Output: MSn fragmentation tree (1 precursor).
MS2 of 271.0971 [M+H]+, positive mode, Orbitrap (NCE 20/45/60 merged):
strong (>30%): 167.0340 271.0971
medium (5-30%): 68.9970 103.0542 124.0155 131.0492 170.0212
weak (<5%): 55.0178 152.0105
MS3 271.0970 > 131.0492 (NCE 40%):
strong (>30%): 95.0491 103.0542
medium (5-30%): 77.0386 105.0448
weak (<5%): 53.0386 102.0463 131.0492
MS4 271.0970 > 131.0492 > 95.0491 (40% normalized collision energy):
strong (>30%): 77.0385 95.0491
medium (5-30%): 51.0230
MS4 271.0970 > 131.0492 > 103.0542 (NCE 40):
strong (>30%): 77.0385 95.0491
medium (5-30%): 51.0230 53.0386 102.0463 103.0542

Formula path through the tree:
C16H15O4+ -(C7H8O3)-> C9H7O+ -(C3)-> C6H7O+
C16H15O4+ -(C7H8O3)-> C9H7O+ -(CO)-> C8H7+
Q: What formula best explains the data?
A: C16H14O4
Q: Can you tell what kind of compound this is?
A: Flavonoids / O-methylated flavonoids
Q: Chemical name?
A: Alpinetin
Q: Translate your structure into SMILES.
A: COc1cc(O)cc2c1C(=O)CC(c1ccccc1)O2
Q: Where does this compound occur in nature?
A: Boesenbergia rotunda, Alpinia mutica, Mikania micrantha and 12 more
